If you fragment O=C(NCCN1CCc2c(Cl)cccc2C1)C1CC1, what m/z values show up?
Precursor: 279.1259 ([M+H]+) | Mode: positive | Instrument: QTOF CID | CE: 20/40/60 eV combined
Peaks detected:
HIGH (above 30% of base peak): m/z 279.1263 / 112.0767
MID (5-30%): m/z 194.0740
LOW (below 5%): m/z 69.0345
CCS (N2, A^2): 164.5
